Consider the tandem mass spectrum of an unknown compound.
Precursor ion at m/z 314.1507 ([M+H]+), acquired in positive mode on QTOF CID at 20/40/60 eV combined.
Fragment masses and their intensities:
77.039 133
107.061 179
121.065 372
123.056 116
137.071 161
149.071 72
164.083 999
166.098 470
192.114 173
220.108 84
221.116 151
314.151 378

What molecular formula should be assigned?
C17H19N3O3
Propose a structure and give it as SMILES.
CC(Oc1ccccc1)C(=O)N1CCc2c(ncn(C)c2=O)C1
